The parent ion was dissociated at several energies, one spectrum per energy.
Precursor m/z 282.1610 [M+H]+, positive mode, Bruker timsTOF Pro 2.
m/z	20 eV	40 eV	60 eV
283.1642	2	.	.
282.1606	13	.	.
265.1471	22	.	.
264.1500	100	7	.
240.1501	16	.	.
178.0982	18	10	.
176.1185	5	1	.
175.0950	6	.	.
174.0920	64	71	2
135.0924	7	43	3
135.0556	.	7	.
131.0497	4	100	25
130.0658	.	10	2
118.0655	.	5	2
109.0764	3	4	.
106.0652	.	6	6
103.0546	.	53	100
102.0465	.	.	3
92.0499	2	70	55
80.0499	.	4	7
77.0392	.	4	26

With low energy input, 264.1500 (C17H18N3+) is the prominent product ion; with high energy input, 103.0546 (C8H7+) is.
Assign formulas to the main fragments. 264.1500 C17H18N3+; 240.1501 C15H18N3+; 178.0982 C9H12N3O+; 174.0920 C11H12NO+; 135.0924 C8H11N2+; 131.0497 C9H7O+; 103.0546 C8H7+; 92.0499 C6H6N+
Which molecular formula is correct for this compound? C17H19N3O
Inferred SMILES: O=C1CC(c2ccccc2)N(Cc2ccccn2)CCN1
Library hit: 7-phenyl-1-[(pyridin-2-yl)methyl]-1,4-diazepan-5-one
